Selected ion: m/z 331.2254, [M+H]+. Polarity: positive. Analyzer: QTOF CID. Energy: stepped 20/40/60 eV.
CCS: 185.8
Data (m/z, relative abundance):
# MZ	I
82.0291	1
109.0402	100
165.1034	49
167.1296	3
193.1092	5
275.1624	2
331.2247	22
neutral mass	330.2168
candidate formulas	C19H32F2S (-3.5 ppm), C17H26N6O (+4.0 ppm), C17H34N2S2 (+5.4 ppm), C18H31FO4 (-7.6 ppm); 16 CHNOPSFCl formulas within 10 ppm
formula	C17H26N6O
fragments	193.1092 C9H13N4O+, 165.1034 C9H13N2O+, 109.0402 C5H5N2O+
groups	amide, piperidine, pyrazole
smiles	Cc1nc(C2CCCCN2C(=O)c2cn(C(C)(C)C)nc2C)n[nH]1
name	1-(1-tert-butyl-3-methyl-1H-pyrazole-4-carbonyl)-2-(5-methyl-1H-1,2,4-triazol-3-yl)piperidine
